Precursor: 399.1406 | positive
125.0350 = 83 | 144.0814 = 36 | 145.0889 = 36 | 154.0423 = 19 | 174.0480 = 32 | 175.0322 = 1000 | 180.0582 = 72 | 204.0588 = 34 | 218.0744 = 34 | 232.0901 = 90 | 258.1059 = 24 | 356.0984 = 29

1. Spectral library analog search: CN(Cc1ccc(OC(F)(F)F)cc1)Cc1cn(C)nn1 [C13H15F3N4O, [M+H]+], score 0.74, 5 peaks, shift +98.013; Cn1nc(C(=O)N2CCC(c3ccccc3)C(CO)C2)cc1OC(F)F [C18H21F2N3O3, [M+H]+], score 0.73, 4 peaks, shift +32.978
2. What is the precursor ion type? [M+H]+
3. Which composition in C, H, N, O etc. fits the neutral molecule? C18H21ClF2N4O2
4. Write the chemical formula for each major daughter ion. 125.0350 C5H5N2O2+
5. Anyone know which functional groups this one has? amide; aniline nitrogen; benzene ring; pyrazole; aryl chloride
6. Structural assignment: Cc1c(Cl)cccc1N1CCCN(C(=O)c2cc(OC(F)F)n(C)n2)CC1
7. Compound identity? 1-(3-chloro-2-methylphenyl)-4-[5-(difluoromethoxy)-1-methyl-1H-pyrazole-3-carbonyl]-1,4-diazepane
8. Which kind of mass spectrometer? Bruker timsTOF Pro 2
9. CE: 40 eV
10. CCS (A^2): 187.7
